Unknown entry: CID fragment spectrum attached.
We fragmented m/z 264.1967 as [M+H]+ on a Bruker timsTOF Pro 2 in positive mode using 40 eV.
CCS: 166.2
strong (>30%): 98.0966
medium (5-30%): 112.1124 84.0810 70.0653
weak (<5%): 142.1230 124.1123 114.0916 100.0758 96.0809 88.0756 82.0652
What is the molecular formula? C16H25NO2
Q: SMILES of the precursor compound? C(O)CCN1CCC(Oc2c(C)cccc2C)CC1
